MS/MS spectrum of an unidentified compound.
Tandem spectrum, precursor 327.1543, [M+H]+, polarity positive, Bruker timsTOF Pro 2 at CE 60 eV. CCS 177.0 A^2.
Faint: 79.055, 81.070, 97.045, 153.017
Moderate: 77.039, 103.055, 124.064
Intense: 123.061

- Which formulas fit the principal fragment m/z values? 123.061 C8H8F+, 103.055 C8H7+, 81.070 C6H9+, 77.039 C6H5+
- Formula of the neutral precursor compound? C16H23FN2O2S
- Which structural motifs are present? alcohol; urea; thioether; benzene ring; aryl fluoride
- Annotated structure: CSCc1cc(F)ccc1CNC(=O)NCC1CCC(O)C1
